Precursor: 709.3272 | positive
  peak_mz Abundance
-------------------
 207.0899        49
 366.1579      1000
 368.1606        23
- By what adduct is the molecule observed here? [2M+Na]+
- Neutral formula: C22H21N3O
- MS2 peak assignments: 366.1579 C22H21N3NaO+, 207.0899 C12H12N2Na+
- Putative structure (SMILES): O=C(CN1CCc2ccccc21)NC(c1ccccc1)c1ccccn1
- MS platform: Bruker timsTOF Pro 2
- CE: 60 eV
- Collision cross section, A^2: 270.2
